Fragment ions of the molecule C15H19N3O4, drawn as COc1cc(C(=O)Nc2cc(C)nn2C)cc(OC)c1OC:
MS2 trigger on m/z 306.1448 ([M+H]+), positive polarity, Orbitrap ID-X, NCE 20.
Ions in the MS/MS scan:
Tall, over 30%: 195.0650 [C10H11O4+], 306.1448 [C15H20N3O4+]
Short, up to 5%: 113.0708, 138.0660 [C6H8N3O+]
